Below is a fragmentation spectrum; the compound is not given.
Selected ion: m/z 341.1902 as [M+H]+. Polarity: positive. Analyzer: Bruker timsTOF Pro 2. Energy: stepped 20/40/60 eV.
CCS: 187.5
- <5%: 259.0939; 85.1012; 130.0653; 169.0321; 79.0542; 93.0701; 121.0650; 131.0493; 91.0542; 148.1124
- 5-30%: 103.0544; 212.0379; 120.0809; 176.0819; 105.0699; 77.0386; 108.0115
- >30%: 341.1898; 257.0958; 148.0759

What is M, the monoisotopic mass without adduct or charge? 340.1821
Assign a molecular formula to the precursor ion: C17H29N2O3S+
Which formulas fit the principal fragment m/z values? 257.0958 C11H17N2O3S+; 212.0379 C9H10NO3S+; 148.0759 C9H10NO+; 120.0809 C8H10N+; 103.0544 C8H7+
Deduce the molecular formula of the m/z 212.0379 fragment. C9H10NO3S+
How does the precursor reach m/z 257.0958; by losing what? C6H12
Key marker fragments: 77.0386 = phenyl
Molecular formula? C17H28N2O3S
Double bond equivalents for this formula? 5
Which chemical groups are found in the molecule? amide; sulfonamide; benzene ring
Structural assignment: CC(C(=O)NC(C)C(C)(C)C)c1ccc(S(=O)(=O)N(C)C)cc1
